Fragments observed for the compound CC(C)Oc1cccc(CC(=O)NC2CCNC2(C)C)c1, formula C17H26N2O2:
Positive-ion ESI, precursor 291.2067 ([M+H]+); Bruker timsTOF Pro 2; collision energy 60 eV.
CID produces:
77.0392, int 22 "C6H5+" / 79.0550, int 11 "C6H7+" /
81.0701, int 2 "C6H9+" / 82.0658, int 5 "C5H8N+" /
83.0731, int 3 "C5H9N+" / 86.0966, int 9 "C5H12N+" /
96.0813, int 2 "C6H10N+" / 98.0970, int 6 "C6H12N+" /
107.0498, int 100 "C7H7O+" / 149.0960, int 3 "C10H13O+"
Ion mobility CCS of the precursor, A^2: 178.9
